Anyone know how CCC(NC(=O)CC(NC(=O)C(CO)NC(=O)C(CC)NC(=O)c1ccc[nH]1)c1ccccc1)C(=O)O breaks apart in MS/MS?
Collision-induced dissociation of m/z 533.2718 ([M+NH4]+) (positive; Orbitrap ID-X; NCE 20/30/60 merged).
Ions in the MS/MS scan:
# high, 30-100%
94.029 [C5H4NO+] / 131.049 [C9H7O+] / 235.108 [C12H15N2O3+] / 338.171 [C16H24N3O5+]
# mid, 5-30%
105.070 [C8H9+] / 106.065 [C7H8N+] / 179.082 [C9H11N2O2+] / 251.139 [C13H19N2O3+]
